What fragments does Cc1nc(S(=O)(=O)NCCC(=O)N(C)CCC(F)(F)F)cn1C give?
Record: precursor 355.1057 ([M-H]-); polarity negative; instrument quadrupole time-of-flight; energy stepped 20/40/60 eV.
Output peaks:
M/Z	Relative intensity
63.964	152
72.046	651
77.967	188
128.052	192
159.019	195
259.083	713
259.088	1000
Ion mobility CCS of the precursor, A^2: 179.5
